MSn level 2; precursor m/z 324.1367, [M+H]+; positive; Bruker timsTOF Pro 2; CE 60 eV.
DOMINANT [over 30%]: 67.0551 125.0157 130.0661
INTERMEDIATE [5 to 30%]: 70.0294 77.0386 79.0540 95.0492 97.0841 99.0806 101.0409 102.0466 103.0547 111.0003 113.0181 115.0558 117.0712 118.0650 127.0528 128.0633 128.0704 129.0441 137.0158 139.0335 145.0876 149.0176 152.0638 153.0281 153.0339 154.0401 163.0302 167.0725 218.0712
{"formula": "C17H22ClNO3", "smiles": "COCC1(C(=O)N2CCOC(c3ccc(Cl)cc3)C2)CCC1"}
